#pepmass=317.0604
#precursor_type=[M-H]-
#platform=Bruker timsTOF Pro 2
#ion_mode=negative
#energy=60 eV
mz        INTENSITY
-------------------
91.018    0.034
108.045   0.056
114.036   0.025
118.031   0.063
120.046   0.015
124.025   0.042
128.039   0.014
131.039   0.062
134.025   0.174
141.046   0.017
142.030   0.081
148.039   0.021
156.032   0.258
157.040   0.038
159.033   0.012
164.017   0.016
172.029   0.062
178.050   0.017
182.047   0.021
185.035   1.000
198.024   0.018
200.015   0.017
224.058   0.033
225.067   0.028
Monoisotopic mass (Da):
318.0674
Formulas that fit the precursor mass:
C15H14N2O4S (+0.8 ppm), C23H10O2 (-1.3 ppm), C13H16F2N2OS2 (+1.5 ppm), C10H14F4N2O3S (+4.9 ppm), C14H17F2O2PS (+6.9 ppm); 80 CHNOPSFCl formulas within 10 ppm
Anyone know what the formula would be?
C15H14N2O4S
Give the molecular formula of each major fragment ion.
134.025 C7H4NO2-; 131.039 C8H5NO-; 118.031 C7H4NO-
Can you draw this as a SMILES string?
O=C(O)COc1cccc(NC(=O)c2csc(C3CC3)n2)c1
